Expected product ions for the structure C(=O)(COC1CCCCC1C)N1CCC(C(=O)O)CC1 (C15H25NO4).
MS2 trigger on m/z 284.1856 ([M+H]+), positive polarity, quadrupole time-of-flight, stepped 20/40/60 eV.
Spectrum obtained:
82.065 2 C5H8N+
84.081 9 C5H10N+
97.102 7 C7H13+
112.076 8 C6H10NO+
130.087 7 C6H12NO2+
142.087 14 C7H12NO2+
170.082 5 C8H12NO3+
188.092 100 C8H14NO4+
